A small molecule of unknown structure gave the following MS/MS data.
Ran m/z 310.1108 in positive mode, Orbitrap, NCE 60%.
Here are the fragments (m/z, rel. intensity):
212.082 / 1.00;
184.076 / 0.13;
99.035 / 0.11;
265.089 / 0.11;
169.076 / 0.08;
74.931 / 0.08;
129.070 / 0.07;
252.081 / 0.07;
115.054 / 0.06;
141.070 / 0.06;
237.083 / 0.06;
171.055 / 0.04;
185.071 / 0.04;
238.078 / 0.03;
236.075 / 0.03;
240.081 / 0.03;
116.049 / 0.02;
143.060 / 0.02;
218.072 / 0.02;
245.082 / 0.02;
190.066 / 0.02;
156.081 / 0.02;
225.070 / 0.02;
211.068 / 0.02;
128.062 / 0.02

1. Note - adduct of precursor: [M+H]+
2. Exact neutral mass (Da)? 309.1026
3. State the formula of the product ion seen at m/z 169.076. C11H9N2+
4. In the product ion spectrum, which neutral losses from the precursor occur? CH3NO (formamide (or NH3 + CO)) to 265.089
5. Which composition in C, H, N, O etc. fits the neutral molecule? C16H12FN5O
6. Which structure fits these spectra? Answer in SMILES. CC1(c2ncncc2F)NC(=O)c2cc(-c3cn[nH]c3)ccc21
